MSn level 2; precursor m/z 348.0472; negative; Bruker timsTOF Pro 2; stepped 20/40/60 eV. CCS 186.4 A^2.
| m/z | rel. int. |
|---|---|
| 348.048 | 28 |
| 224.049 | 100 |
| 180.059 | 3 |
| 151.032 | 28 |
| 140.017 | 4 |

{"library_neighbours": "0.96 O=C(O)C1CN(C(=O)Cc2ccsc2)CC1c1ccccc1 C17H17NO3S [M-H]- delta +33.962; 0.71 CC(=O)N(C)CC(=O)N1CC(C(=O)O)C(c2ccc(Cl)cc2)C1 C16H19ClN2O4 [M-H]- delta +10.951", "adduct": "[M-H]-", "neutral_mass": "349.0539", "formula": "C17H16ClNO3S", "precursor_ion": "C17H15ClNO3S-", "fragments": "224.049 C11H11ClNO2-, 151.032 C9H8Cl-, 140.017 C6H6NOS-", "smiles": "O=C(O)C1CN(C(=O)Cc2ccsc2)CC1c1ccc(Cl)cc1"}
